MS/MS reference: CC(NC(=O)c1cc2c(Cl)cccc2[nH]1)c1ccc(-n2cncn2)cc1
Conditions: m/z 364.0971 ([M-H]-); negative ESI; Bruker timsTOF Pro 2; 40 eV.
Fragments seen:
LARGE: 150.012 [C8H5ClN-]
MEDIUM: 364.098 [C19H15ClN5O-] 295.052 149.005 [C8H4ClN-] 144.058 143.062 [C9H7N2-] 114.036 [C8H4N-]
SMALL: 117.045
